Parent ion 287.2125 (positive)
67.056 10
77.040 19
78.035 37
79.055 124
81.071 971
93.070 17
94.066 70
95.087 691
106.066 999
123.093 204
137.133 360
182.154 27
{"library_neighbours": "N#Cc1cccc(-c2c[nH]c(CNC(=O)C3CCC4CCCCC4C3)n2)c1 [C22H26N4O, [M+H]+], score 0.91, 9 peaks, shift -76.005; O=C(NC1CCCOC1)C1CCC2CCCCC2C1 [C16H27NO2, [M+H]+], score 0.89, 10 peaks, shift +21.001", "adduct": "[M+H]+", "formula": "C18H26N2O", "precursor_ion": "C18H27N2O+", "smiles": "O=C(NCCc1ccccn1)C1CCCC2CCCCC21", "instrument": "Bruker timsTOF Pro 2", "collision_energy": "40 eV", "ccs": "173.2"}
